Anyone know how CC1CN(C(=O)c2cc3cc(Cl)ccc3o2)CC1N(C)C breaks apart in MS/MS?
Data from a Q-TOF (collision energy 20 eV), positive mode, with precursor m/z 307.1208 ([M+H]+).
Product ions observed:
307.1212 | 100 C16H20ClN2O2+ / 265.0741 | 74 C13H14ClN2O2+ / 262.0626 | 61 C14H13ClNO2+ / 178.9901 | 26 C9H4ClO2+
Ion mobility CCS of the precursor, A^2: 179.1
